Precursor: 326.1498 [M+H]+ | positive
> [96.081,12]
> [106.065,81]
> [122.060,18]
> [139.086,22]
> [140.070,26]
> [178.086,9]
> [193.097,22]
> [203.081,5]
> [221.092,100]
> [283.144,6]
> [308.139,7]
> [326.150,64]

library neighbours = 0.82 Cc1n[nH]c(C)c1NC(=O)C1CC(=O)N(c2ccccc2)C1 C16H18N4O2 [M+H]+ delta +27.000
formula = C18H19N3O3
fragments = 308.139 C18H18N3O2+, 221.092 C11H13N2O3+, 193.097 C10H13N2O2+, 178.086 C10H12NO2+, 139.086 C7H11N2O+, 122.060 C7H8NO+, 106.065 C7H8N+, 96.081 C6H10N+
groups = amide; lactam; benzene ring
smiles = O=C(Nc1onc2c1CCCC2)C1CC(=O)N(c2ccccc2)C1
instrument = Orbitrap ID-X
collision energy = NCE 20%
